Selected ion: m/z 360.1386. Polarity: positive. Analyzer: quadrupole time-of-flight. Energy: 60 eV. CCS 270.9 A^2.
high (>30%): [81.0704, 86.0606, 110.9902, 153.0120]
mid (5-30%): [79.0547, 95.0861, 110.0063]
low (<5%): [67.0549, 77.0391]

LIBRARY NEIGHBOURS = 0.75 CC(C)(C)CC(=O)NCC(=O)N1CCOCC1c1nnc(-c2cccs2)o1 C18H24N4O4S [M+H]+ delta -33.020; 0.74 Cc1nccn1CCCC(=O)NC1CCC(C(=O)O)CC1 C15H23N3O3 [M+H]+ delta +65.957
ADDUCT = [M+H]+
NEUTRAL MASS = 359.1304
FORMULA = C18H21N3O3S
FRAGMENTS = 153.0120 C6H5N2OS+; 86.0606 C4H8NO+; 81.0704 C6H9+
SMILES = O=C(CC1C=CCCC1)N1CCOCC1c1nnc(-c2cccs2)o1
